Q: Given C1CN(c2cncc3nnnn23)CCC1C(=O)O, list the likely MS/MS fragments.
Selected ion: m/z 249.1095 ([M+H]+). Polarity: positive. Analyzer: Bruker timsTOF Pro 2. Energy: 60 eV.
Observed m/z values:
[67.0302:20], [77.0399:19], [80.0509:46], [82.0652:28], [83.0482:19], [93.0455:26], [94.0409:100], [94.0657:18], [106.0651:17], [120.0570:25], [121.0761:19], [148.0877:17]
